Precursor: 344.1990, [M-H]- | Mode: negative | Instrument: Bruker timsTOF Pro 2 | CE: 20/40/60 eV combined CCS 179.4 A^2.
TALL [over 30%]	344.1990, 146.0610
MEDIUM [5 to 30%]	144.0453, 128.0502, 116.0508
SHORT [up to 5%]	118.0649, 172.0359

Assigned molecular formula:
C19H27N3O3
For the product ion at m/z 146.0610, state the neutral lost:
C10H18N2O2
Which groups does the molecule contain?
amide; lactam; tertiary amine; benzene ring; morpholine
What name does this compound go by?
N-{[4-(2-methylpropyl)morpholin-2-yl]methyl}-2-oxo-1,2,3,4-tetrahydroquinoline-4-carboxamide
Elucidated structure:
CC(C)CN1CCOC(CNC(=O)C2CC(=O)Nc3ccccc32)C1
